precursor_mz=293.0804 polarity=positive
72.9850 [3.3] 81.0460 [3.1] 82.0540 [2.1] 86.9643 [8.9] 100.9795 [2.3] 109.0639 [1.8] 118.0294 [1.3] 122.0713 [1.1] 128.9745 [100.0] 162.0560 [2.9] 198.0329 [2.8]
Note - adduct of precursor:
[M+H]+
Formulas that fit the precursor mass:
C13H13ClN4O2 (+1.4 ppm), C18H12O4 (-1.5 ppm), C10H14ClFN4O3 (-2.5 ppm), C8H13ClF4N4O (+5.9 ppm); 58 CHNOPSFCl formulas within 10 ppm
Predicted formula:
C13H13ClN4O2
Q: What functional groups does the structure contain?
amide, piperazine, furan, aryl chloride
Predicted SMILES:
O=C(c1ccoc1Cl)N1CCN(c2cnccn2)CC1
Instrument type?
Bruker timsTOF Pro 2
Collision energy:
40 eV
Collision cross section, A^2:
162.2
